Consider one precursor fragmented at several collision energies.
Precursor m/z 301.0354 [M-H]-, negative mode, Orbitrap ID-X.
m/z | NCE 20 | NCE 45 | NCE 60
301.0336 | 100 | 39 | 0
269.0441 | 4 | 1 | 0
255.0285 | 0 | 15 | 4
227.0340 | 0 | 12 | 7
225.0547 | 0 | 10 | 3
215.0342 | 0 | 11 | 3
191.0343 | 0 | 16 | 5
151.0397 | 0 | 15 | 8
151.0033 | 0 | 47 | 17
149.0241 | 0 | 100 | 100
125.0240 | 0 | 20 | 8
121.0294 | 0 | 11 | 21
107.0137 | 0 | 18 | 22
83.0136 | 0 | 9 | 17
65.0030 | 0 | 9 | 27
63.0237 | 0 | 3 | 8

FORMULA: C15H10O7
CLASS: Aurone flavonoids
SMILES: O=C1C(=Cc2cc(O)c(O)c(O)c2)Oc2cc(O)cc(O)c21
NAME: Bracteatin
MAIN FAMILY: Rubiaceae
